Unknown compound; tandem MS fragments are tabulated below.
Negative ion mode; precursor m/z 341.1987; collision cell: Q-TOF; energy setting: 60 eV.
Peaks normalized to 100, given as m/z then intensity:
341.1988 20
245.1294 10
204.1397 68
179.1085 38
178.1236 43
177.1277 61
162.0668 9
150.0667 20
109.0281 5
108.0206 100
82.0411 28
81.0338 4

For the [M-H]- case the neutral comes to 341.1987 + 1.0073 = 342.2060 Da.
formula_candidates=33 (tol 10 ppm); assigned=C19H26N4O2; error=+1.2 ppm; rdbe=9
Interpretation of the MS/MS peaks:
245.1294 C14H17N2O2-, loss of C5H8N2
204.1397 C13H18NO-, loss of C6H7N3O
178.1236 C11H16NO-, loss of C8H9N3O
177.1277 C12H17O-, loss of C7H8N4O
162.0668 C8H8N3O-, loss of C11H17NO
150.0667 C7H8N3O-, loss of C12H17NO
109.0281 C6H5O2-, loss of C13H20N4
108.0206 C4H2N3O-, loss of C15H23NO
82.0411 C3H4N3-, loss of C16H21NO2
Assign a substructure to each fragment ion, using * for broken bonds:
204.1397 *CCN(*)C(=O)C12CC3CC(CC(C3)C1)C2
178.1236 *N(*)C(=O)C12CC3CC(CC(C3)C1)C2
162.0668 *CCCC(*)C(=O)Nc1cn[nH]c1
150.0667 *CCC(*)C(=O)Nc1cn[nH]c1
Structure: O=C(Nc1cn[nH]c1)C1CCCN1C(=O)C12CC3CC(CC(C3)C1)C2 (C19H26N4O2).
